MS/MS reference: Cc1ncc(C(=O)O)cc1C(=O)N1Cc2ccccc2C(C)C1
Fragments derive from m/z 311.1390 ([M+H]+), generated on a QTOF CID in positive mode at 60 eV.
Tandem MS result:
65.039/0.105
67.018/0.123
78.034/0.064
80.049/0.696
82.065/0.243
90.034/0.073
91.055/0.206
92.049/0.322
108.045/0.606
118.029/0.182
120.044/0.195
128.063/0.076
129.069/0.138
130.065/0.457
136.040/1.000
138.055/0.100
144.081/0.091
146.097/0.276
164.034/0.149
166.050/0.288
